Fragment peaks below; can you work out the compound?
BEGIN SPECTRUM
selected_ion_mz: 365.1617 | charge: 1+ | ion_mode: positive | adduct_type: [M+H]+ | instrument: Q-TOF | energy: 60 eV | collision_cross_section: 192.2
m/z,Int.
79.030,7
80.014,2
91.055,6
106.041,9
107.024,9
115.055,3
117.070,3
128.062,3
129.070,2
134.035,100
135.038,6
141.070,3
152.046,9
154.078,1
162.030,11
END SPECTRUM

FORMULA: C20H20N4O3
SMILES: O=C(c1ccc2[nH]c(=O)[nH]c2n1)N1CC(c2ccccc2)C2COCCC21
